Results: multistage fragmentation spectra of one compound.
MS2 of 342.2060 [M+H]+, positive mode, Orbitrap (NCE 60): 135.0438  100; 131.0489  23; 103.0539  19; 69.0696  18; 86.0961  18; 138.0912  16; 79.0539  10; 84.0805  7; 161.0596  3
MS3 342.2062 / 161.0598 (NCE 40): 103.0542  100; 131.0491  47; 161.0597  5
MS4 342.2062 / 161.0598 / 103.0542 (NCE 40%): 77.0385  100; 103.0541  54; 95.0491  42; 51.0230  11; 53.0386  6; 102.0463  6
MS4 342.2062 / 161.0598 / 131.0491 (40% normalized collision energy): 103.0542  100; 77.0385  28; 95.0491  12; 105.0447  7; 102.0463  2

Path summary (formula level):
C21H28NO3+, minus C11H19NO gives C10H9O2+, minus C2H2O2 gives C8H7+
C21H28NO3+, minus C11H19NO gives C10H9O2+, minus CH2O gives C9H7O+
FORMULA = C21H27NO3
SMILES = O=C(C=CCCCCC=Cc1ccc2c(c1)OCO2)N1CCCCC1
NAME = Pipernonaline
MAIN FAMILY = Piperaceae
